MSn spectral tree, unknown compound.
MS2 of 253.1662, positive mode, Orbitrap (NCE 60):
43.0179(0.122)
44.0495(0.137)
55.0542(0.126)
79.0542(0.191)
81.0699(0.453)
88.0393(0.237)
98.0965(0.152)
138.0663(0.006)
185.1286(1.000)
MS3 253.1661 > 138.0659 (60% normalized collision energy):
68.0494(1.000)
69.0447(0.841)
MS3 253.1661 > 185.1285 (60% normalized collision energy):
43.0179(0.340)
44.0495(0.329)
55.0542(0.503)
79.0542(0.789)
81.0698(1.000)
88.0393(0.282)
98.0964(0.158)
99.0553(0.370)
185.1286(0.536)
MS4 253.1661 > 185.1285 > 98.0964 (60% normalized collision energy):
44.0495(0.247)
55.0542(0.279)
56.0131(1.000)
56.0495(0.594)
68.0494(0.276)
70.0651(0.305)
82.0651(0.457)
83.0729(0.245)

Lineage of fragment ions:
C12H21N4O2+ -(C6H13NO)-> C6H8N3O+
C12H21N4O2+ -(C3H4N2)-> C9H17N2O2+ -(C3H5NO2)-> C6H12N+
- In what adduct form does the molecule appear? [M+H]+
- Neutral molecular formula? C12H20N4O2
- Structure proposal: O=C(NCCn1ccnc1)N1CCCC(CO)C1
